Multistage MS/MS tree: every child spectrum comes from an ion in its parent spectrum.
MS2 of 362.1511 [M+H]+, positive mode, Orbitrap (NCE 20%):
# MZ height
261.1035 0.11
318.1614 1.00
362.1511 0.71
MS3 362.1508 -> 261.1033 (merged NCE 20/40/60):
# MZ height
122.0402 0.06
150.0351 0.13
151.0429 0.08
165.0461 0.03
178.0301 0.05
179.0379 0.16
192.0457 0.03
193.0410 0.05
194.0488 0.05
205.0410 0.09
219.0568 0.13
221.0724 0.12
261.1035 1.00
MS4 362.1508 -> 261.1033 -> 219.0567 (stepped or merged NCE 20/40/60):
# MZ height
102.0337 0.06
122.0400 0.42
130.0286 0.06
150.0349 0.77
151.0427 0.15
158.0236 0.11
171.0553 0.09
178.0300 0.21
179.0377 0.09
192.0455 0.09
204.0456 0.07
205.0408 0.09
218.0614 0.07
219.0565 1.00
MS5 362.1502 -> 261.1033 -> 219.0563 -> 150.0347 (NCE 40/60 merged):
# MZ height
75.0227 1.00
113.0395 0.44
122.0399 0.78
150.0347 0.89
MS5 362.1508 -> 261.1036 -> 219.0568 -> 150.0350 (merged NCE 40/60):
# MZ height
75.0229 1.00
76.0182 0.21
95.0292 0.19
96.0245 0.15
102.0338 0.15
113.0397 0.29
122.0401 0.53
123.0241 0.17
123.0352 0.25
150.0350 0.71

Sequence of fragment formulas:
C18H21FN3O4+ -(C4H7NO2)-> C14H14FN2O2+ -(C3H6)-> C11H8FN2O2+
FORMULA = C18H20FN3O4
CLASS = Quinolines and derivatives / Quinoline carboxylic acids
NAME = Levofloxacin
SMILES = n12cc(C(=O)O)c(=O)c3cc(F)c(N4CCN(C)CC4)c(c31)OCC2C
